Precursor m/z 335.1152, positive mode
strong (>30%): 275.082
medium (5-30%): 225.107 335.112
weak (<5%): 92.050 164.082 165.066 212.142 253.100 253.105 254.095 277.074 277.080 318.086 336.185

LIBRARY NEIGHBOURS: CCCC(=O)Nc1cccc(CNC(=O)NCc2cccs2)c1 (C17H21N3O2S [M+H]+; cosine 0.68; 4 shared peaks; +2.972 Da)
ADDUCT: [M+Na]+
NEUTRAL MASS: 312.1256
FORMULA: C13H20N4O3S
FRAGMENTS: 275.082 C12H16N2NaO2S+
SMILES: CCCc1cc(O)nc(SC(C(=O)NC(N)=O)C(C)C)n1
INSTRUMENT: Bruker timsTOF Pro 2
COLLISION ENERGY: 20/40/60 eV combined
CCS: 181.8
